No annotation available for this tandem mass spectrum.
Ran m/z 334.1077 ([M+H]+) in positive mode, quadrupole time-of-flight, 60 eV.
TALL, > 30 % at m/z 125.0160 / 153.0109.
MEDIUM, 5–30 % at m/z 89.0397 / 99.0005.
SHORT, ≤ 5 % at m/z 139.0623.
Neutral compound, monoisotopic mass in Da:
333.0993
Peak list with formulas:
153.0109 C8H6ClO+; 125.0160 C7H6Cl+; 89.0397 C7H5+
Which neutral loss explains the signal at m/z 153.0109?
C7H11N5O
Which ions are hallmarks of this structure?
125.0160 = chlorobenzyl
Top-ranked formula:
C15H16ClN5O2
Substructure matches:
amide; lactam; benzene ring; aryl chloride
Tentative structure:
Cc1ccc(C(=O)N(C)Cc2nnc3n2CCNC3=O)cc1Cl
